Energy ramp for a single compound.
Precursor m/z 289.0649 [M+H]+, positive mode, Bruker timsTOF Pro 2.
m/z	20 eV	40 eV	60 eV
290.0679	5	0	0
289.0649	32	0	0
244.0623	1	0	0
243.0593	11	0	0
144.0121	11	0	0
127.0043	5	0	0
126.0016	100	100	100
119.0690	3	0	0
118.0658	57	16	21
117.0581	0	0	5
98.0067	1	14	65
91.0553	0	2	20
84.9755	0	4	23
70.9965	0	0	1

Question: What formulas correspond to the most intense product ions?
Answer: 243.0593 C13H11N2OS+, 126.0016 C5H4NOS+, 118.0658 C8H8N+, 98.0067 C4H4NS+, 91.0553 C7H7+
Question: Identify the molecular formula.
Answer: C14H12N2O3S
Question: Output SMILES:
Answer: Cc1nc(C(=O)N2CC(C(=O)O)c3ccccc32)cs1
